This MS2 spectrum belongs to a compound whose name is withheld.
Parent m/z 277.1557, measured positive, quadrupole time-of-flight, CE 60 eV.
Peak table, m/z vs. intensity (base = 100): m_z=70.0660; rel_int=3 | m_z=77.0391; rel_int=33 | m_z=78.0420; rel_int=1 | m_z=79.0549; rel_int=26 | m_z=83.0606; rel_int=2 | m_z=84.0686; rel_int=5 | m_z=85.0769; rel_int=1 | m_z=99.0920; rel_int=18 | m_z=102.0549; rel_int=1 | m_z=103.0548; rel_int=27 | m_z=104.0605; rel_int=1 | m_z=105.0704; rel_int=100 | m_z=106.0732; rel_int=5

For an [M+H]+ ion, the uncharged species has mass 277.1557 - 1.0073 = 276.1484 Da.
Searched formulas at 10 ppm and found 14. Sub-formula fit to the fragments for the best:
C15H20N2O3 +3.7 ppm, 100%
C8H17FN8O2 +9.3 ppm, 100%
C10H18F2N6O -9.4 ppm, 99%
Parsimony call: C15H20N2O3 (+3.7 ppm, RDBE 7) beats C8H17FN8O2, which covers the fragments equally but needs more heteroatom kinds.
Assigned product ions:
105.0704 C8H9+, loss of C7H12N2O3
103.0548 C8H7+, loss of C7H14N2O3
99.0920 C5H11N2+, loss of C10H10O3
84.0686 C4H8N2+, loss of C11H13O3
79.0549 C6H7+, loss of C9H14N2O3
77.0391 C6H5+, loss of C9H16N2O3; phenyl
Substructure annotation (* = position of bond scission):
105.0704 *Cc1ccccc1C
103.0548 *Cc1ccccc1C
99.0920 *CN1CCN(*)CC1
84.0686 *N1CCN(*)CC1
Record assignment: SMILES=C1CN(CC(=O)O)CCN1C(=O)Cc1ccccc1C; formula=C15H20N2O3
